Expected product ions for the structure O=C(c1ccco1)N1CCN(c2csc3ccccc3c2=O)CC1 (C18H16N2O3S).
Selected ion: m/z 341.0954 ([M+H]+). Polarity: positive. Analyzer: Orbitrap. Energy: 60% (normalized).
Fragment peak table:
(95.0126,100) (C5H3O2+); (138.0549,16) (C7H8NO2+); (164.0706,15) (C9H10NO2+); (187.0215,3) (C11H7OS+)
